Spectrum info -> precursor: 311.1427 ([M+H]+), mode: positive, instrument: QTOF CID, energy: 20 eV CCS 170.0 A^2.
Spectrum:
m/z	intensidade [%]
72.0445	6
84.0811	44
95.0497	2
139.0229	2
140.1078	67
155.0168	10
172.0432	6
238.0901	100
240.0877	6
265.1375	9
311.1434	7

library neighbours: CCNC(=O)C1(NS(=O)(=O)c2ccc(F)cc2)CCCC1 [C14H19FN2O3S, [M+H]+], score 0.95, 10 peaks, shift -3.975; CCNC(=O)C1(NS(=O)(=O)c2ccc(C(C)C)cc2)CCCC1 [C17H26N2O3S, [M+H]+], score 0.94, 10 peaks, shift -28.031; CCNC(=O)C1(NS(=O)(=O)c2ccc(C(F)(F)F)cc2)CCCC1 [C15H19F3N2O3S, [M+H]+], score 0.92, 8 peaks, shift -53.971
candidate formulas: C15H22N2O3S (+1.0 ppm), C20H19FO2 (-4.8 ppm), C13H19FN6S (-7.0 ppm), C15H22F4S (-7.8 ppm), C14H25Cl2FN2 (-7.9 ppm); 38 CHNOPSFCl formulas within 10 ppm
formula: C15H22N2O3S
fragments: 238.0901 C12H16NO2S+, 140.1078 C8H14NO+, 84.0811 C5H10N+
smiles: CCNC(=O)C1(NS(=O)(=O)c2ccc(C)cc2)CCCC1
